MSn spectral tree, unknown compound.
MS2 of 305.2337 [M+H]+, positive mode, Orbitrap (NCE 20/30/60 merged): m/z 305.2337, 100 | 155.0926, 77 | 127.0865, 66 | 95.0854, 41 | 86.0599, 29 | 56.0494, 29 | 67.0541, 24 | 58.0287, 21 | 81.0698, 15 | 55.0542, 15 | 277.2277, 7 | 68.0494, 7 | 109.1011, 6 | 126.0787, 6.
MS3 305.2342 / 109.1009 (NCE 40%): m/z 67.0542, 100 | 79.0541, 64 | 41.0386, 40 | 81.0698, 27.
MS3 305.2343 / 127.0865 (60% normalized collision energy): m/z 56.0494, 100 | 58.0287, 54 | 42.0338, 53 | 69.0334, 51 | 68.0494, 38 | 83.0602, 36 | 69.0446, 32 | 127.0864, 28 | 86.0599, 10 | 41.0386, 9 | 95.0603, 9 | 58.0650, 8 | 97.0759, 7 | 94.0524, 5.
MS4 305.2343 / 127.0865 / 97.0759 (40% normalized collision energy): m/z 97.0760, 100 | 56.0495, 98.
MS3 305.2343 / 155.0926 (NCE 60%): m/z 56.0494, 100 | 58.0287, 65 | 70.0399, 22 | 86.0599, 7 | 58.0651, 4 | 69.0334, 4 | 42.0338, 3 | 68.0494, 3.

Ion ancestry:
C17H29N4O+, minus C9H16N4O gives C8H13+
C17H29N4O+, minus C11H18 gives C6H11N4O+
Formula	C17H28N4O
Smiles	c1cn(C2COCC2NC2CCC3(CCCCC3)CC2)nn1
